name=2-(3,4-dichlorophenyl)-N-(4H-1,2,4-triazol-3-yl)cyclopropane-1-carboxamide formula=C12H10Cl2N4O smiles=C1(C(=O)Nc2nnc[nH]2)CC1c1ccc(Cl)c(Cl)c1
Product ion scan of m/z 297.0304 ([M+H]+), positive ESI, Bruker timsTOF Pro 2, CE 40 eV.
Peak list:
85.052  56% C2H5N4+; 111.031  4% C3H3N4O+; 115.055  15% C9H7+; 143.049  3% C10H7O+; 149.016  17% C9H6Cl+; 150.023  20% C9H7Cl+; 158.977  2% C7H5Cl2+; 177.011  2% C10H6ClO+; 178.019  100%; 182.977  4% C9H5Cl2+; 184.993  6% C9H7Cl2+; 188.027  2%; 217.041  3%; 220.052  5%; 243.044  5% C12H8ClN4+; 244.052  9% C12H9ClN4+
